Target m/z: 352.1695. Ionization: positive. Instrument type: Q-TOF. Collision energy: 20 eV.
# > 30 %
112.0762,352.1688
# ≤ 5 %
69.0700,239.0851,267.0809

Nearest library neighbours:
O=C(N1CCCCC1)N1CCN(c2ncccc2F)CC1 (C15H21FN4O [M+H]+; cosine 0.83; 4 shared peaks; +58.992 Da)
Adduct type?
[M+H]+
Neutral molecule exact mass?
351.1617
What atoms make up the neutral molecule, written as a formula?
C17H25N3O3S
Neutral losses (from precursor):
C5H11N (piperidine) to 267.0809
Detected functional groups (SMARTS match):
sulfonamide, urea, benzene ring, piperidine, piperazine
Best-matching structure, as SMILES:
Cc1ccc(S(=O)(=O)N2CCN(C(=O)N3CCCCC3)CC2)cc1
